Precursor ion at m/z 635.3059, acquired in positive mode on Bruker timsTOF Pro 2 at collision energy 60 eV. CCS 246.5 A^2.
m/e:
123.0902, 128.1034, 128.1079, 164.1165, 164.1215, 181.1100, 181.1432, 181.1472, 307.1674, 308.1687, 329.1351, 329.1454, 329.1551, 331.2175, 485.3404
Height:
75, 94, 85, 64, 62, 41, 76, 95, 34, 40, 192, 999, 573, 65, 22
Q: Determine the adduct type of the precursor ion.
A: [2M+Na]+
Q: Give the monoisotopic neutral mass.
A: 306.1580
Q: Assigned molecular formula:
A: C16H22N2O4
Q: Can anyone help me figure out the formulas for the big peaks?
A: 128.1079 C7H14NO+, 123.0902 C5H12N2Na+
Q: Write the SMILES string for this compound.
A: O=C(CN1CCC(CO)CC1)NCc1cccc2c1OCO2
Q: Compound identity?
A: N-[(1,3-dioxaindan-4-yl)methyl]-2-[4-(hydroxymethyl)piperidin-1-yl]acetamide
